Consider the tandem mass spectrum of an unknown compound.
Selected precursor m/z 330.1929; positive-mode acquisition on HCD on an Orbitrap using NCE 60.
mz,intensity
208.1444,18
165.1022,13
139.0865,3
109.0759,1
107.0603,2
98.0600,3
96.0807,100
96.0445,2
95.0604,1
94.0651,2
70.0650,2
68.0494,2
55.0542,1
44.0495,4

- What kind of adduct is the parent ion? [M+H]+
- What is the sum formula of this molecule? C17H23N5O2
- Anyone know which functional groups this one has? amide; tertiary amine; pyridine; piperidine
- Structure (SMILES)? CC(C)c1nnc(C2CCN(CC(=O)Nc3cccnc3)CC2)o1
